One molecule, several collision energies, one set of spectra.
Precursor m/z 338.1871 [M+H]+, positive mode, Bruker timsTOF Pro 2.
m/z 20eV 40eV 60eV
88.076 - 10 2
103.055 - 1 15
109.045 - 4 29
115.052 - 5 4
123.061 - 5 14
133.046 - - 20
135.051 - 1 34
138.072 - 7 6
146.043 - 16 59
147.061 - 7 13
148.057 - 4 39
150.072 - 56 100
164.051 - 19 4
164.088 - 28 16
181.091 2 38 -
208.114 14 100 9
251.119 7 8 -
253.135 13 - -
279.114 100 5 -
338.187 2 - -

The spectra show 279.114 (C14H16FN2O3+) as the strongest signal at low energy, with 150.072 (C9H9FN+) taking its place at high energy.
- What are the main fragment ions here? 279.114 C14H16FN2O3+; 253.135 C13H18FN2O2+; 208.114 C12H15FNO+; 181.091 C10H12FNO+; 164.088 C10H11FN+; 164.051 C9H7FNO+; 150.072 C9H9FN+; 148.057 C9H7FN+
- Proposed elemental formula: C17H24FN3O3
- Annotation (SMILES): CC(C)NC(=O)NC(=O)C(C)N1CCOC(c2cccc(F)c2)C1
- Annotated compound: 1-{2-[2-(3-fluorophenyl)morpholin-4-yl]propanoyl}-3-(propan-2-yl)urea
